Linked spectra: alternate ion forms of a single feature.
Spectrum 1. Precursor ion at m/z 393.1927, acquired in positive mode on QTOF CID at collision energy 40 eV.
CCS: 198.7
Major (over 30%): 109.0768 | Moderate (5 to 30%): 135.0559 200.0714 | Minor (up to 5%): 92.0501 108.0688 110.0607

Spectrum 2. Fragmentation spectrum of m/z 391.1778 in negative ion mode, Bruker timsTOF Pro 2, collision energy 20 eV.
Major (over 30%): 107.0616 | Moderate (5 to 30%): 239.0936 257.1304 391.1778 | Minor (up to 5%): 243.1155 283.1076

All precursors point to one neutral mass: 392.1854 from 393.1927 as [M+H]+; 392.1851 from 391.1778 as [M-H]-.
FORMULA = C22H24N4O3
FRAGMENTS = from the [M+H]+ precursor, 200.0714 C12H10NO2+, 135.0559 C7H7N2O+, 109.0768 C6H9N2+
SMILES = CCCOc1ccc(Oc2ncccc2CNC(=O)Nc2ccncc2C)cc1
